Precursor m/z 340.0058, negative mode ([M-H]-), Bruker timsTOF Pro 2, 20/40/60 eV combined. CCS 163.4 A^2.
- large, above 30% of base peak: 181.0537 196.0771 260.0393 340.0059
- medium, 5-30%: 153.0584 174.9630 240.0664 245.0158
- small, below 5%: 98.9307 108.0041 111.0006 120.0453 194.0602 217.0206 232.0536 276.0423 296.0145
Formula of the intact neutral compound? C14H12ClNO5S. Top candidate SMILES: CN(c1cccc(O)c1)S(=O)(=O)c1ccc(C(=O)O)cc1Cl.
